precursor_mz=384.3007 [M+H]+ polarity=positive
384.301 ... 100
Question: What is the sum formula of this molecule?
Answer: C24H37N3O
Question: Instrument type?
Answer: Orbitrap ID-X
Question: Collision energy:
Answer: NCE 20
